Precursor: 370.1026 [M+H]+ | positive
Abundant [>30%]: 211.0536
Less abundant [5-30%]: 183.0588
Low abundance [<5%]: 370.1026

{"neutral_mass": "369.0959", "formula": "C16H17F2N3O3S", "class": "Anilides", "smiles": "O(c1ccc(NC(=O)CSc2nc(CCC)cc(=O)[nH]2)cc1)C(F)F", "name": "MMP-9-IN-1", "instrument": "Orbitrap ID-X", "collision_energy": "20% (normalized)"}
